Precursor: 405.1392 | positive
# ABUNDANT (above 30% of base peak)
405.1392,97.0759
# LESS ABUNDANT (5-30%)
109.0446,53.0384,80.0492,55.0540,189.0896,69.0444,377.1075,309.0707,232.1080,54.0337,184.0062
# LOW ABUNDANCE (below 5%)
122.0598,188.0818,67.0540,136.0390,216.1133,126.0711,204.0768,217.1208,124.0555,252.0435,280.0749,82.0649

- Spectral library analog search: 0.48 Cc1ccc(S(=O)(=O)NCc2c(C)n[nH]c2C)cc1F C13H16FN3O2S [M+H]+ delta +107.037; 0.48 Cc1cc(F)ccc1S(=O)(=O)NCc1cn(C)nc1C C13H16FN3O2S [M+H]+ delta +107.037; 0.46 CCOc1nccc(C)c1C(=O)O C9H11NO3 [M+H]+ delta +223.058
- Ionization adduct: [M+H]+
- Neutral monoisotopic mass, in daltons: 404.1318
- Chemical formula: C19H21FN4O3S
- Main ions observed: 189.0896 C10H11N3O+; 109.0446 C7H6F+; 97.0759 C5H9N2+; 55.0540 C4H7+; 53.0384 C4H5+
- Total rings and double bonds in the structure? 11
- Give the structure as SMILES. Cc1[nH]c(-c2nnc(C3CCC3)o2)c(C)c1S(=O)(=O)NCc1ccccc1F
- Identified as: 5-(5-CYCLOBUTYL-1,3,4-OXADIAZOL-2-YL)-N-[(2-FLUOROPHENYL)METHYL]-2,4-DIMETHYL-1H-PYRROLE-3-SULFONAMIDE
- Instrument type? Orbitrap ID-X
- Energy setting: stepped or merged NCE 20/45/60
